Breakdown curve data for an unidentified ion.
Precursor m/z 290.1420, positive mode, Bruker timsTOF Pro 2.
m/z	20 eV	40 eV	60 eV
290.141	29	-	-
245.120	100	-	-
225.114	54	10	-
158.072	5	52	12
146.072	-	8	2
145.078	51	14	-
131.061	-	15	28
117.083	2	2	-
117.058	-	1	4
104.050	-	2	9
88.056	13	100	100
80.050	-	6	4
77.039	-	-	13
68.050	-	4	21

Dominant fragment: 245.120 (C13H14FN4+) at low energy, 88.056 (C4H7FN+) at high energy.
Which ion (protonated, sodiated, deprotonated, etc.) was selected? [M+H]+. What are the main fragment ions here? 245.120 C13H14FN4+, 225.114 C13H13N4+, 158.072 C9H8N3+, 145.078 C6H10FN2O+, 88.056 C4H7FN+, 77.039 C6H5+, 68.050 C4H6N+. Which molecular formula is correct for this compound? C14H16FN5O. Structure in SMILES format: NC(=O)C1CC(F)CN1Cc1ncnn1-c1ccccc1.
